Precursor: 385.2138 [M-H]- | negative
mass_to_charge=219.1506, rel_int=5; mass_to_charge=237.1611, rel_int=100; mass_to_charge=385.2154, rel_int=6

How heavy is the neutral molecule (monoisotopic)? 386.2206. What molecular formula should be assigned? C22H30N2O4. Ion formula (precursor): C22H29N2O4-. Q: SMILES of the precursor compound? O=C(NCC(C(=O)O)c1ccccc1)C1CCC(NC(=O)C2CCCC2)CC1. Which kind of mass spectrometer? Bruker timsTOF Pro 2. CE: 20 eV. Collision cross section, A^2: 197.1.
